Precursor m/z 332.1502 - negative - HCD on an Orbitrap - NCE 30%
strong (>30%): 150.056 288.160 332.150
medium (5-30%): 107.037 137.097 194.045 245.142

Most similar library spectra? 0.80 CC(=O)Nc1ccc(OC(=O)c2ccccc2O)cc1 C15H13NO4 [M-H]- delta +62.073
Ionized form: [M-H]-
Formulas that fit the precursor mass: C18H23NO5 (-0.4 ppm), C10H25ClFN5O4 (-1.3 ppm), C13H26F3NO3S (-3.2 ppm), C11H20F5N5O (-4.0 ppm), C8H25Cl2N9O (+4.7 ppm); 20 CHNOPSFCl formulas within 5 ppm
Proposed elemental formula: C18H23NO5
Groups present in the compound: carboxylic acid, ester, amide, benzene ring
Translate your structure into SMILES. c1(C(=O)O)cc(OC(C)=O)ccc1NC(=O)CCC1CCCCC1
What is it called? 5-(acetyloxy)-2-[(3-cyclohexylpropanoyl)amino]benzoic acid
